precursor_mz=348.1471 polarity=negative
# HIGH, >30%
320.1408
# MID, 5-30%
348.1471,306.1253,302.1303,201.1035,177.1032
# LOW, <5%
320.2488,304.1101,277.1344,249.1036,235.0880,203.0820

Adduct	[M-H]-
Neutral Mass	349.1539
Formula	C19H19N5O2
Name	N-ethyl-3-methyl-4-[2-(1H-1,2,3-triazol-1-yl)benzamido]benzamide
Smiles	c1(-n2ccnn2)ccccc1C(=O)Nc1ccc(C(=O)NCC)cc1C
Instrument	Bruker timsTOF Pro 2
Collision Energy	20 eV
Ccs	191.6
